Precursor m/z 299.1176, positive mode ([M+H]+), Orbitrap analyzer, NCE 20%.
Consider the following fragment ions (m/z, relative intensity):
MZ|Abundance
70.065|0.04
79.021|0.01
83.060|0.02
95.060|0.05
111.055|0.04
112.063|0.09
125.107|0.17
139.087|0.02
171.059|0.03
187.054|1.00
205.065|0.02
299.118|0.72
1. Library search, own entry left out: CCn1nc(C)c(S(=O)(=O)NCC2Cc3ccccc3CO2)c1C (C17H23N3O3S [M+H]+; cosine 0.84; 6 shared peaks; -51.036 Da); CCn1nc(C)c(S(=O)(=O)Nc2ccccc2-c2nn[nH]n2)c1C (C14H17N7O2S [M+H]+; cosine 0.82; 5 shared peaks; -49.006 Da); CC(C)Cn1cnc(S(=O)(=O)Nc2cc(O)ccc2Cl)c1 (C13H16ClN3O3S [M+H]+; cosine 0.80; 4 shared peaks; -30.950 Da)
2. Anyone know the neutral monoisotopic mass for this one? 298.1100
3. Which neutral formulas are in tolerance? C13H24Cl2O3 (+0.2 ppm), C12H15F5N2O (-0.4 ppm), C12H18N4O3S (+1.2 ppm); 21 CHNOPSFCl formulas within 5 ppm
4. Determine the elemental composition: C12H18N4O3S
5. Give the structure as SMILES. c1(S(=O)(=O)NCCc2cnoc2)c(C)nn(CC)c1C
